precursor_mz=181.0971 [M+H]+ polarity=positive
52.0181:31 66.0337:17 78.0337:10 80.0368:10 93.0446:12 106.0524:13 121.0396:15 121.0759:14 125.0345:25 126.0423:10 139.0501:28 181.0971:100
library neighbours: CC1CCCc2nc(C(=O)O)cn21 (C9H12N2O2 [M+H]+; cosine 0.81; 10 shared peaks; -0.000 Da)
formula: C9H12N2O2
smiles: c1c(C(=O)O)nc2n1CC(C)CC2
instrument: Orbitrap ID-X, MSn scans merged into one pseudo-MS2
collision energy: merged NCE 20/40/60
